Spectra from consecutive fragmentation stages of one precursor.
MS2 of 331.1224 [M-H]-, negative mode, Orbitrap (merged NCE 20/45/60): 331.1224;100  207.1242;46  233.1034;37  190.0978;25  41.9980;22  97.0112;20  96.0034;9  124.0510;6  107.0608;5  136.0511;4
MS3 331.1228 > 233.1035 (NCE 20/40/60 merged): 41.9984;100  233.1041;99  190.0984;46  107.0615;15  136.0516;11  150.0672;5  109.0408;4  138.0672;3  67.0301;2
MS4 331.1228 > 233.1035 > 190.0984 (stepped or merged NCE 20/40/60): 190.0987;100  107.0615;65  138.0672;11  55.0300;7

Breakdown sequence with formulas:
C16H19N4O2S- -(C5H6S)-> C11H13N4O2- -(CHNO)-> C10H12N3O-
formula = C16H20N4O2S
smiles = Cc1cc(=O)nc(N2CCC(NC(=O)Cc3cccs3)CC2)[nH]1
